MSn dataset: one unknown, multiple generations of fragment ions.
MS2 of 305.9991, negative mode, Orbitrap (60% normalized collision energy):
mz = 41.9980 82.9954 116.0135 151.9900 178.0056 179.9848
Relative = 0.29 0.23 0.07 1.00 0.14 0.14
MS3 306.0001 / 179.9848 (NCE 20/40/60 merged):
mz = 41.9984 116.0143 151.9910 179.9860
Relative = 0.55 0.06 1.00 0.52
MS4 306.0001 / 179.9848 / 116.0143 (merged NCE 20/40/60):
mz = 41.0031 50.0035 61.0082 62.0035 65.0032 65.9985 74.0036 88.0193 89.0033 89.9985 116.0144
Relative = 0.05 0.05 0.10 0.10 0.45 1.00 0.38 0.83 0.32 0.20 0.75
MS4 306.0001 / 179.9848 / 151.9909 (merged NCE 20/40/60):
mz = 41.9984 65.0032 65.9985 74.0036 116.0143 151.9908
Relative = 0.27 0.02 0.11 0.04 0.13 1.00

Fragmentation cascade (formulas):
C14H9ClNO3S-, minus C6H6OS gives C8H3ClNO2-, minus CHClO gives C7H2NO-
C14H9ClNO3S-, minus C6H6OS gives C8H3ClNO2-, minus CO gives C7H3ClNO-
- Precursor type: [M-H]-
- Neutral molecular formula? C14H10ClNO3S
- Top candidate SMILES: O=C(CC1(O)C(=O)Nc2ccc(Cl)cc21)c1cccs1
